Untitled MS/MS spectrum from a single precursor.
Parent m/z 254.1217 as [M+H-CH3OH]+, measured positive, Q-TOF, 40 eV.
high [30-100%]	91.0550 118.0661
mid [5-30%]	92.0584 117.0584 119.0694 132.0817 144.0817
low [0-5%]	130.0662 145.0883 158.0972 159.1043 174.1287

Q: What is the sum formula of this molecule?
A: C14H23NO3S
Q: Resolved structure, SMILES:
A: CCC(C)(CNc1ccccc1CS(C)(=O)=O)OC
Q: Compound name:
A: 2-(methanesulfonylmethyl)-N-(2-methoxy-2-methylbutyl)aniline
